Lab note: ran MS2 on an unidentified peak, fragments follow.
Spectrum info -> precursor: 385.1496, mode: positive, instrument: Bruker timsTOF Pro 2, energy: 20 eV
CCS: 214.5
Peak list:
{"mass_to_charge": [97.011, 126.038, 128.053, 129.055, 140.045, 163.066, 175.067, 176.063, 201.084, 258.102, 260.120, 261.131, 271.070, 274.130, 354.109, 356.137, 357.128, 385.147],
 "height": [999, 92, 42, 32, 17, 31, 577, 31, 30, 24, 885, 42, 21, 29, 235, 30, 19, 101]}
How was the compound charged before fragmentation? [M+H]+. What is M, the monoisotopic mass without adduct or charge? 384.1420. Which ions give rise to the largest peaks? 354.109 C19H17FN3OS+, 260.120 C14H15FN3O+, 175.067 C10H8FN2+, 163.066 C9H8FN2+, 128.053 C6H10NS+. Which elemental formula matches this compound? C20H21FN4OS. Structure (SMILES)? c1(C2C(CNCc3ccsc3)CC(=O)N2C)cnn(-c2ccc(F)cc2)c1.
